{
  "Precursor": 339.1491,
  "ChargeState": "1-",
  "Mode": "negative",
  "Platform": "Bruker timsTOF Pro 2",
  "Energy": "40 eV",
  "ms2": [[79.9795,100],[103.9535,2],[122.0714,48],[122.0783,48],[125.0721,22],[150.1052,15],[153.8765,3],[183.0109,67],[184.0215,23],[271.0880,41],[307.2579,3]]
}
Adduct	[M-H]-
Formula	C15H24N4O3S
Groups	lactam, sulfonamide, imidazole
Smiles	CN1C(=O)CC(CNS(=O)(=O)CCC2CC2)C1c1nccn1C
